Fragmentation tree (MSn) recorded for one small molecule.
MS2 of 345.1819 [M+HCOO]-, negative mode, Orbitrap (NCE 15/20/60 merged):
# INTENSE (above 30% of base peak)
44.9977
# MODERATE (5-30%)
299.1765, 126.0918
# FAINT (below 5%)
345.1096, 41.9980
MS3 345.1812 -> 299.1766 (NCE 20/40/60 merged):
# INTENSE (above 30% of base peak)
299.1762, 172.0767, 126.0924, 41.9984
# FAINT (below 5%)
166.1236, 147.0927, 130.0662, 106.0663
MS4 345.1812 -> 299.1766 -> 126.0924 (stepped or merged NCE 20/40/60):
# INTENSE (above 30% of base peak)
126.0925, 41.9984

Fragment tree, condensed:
C19H25N2O4- -(CH2O2)-> C18H23N2O2- -(C11H11NO)-> C7H12NO-
1. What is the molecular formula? C18H24N2O2
2. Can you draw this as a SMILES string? Cc1ccc(N2CC(NC(=O)C3CCCCC3)CC2=O)cc1
